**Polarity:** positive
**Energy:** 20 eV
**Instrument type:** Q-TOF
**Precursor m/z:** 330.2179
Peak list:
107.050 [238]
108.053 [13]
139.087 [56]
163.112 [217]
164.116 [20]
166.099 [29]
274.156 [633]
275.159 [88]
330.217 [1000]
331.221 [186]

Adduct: [M+H]+
Neutral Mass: 329.2103
Precursor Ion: C19H28N3O2+
Fragments: 274.156 C15H20N3O2+; 163.112 C11H15O+; 139.087 C7H11N2O+; 107.050 C7H7O+
Neutral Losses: C4H8 (butene) to 274.156
Formula: C19H27N3O2
Rdbe: 8
Groups: tertiary amine, benzene ring, piperidine
Smiles: Cc1nnc(C2CCCN(Cc3cccc(OC(C)(C)C)c3)C2)o1
